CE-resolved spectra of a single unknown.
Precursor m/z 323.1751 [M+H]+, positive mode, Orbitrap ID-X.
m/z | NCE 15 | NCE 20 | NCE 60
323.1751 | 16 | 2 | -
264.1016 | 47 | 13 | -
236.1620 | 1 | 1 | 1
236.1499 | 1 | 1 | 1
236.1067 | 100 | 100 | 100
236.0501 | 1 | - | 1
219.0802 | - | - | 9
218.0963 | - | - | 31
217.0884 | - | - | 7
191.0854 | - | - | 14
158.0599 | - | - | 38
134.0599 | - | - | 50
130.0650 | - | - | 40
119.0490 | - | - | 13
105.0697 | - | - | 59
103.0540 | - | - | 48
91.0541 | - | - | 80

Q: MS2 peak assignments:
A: 264.1016 C17H14NO2+; 236.1067 C16H14NO+; 218.0963 C16H12N+; 191.0854 C15H11+; 158.0599 C10H8NO+; 134.0599 C8H8NO+; 130.0650 C9H8N+; 119.0490 C8H7O+
Q: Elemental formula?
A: C20H22N2O2
Q: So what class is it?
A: Organic acids and derivatives > Carboxylic acids and derivatives > Amino acids, peptides, and analogues
Q: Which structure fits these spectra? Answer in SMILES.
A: CC(C)NC(=O)C(Cc1ccccc1)N1Cc2ccccc2C1=O
